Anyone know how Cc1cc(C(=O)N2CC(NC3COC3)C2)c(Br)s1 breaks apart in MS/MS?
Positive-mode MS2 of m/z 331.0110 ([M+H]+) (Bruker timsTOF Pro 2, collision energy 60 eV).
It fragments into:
abundant [30-100%]: [202.916 [C6H4BrOS+] / 174.921 [C5H4BrS+] / 130.949 / 96.003 [C5H4S+]]
less abundant [5-30%]: [94.995 [C5H3S+] / 80.050 [C5H6N+] / 69.987]
low abundance [0-5%]: [122.890 / 98.019 [C5H6S+] / 68.980]
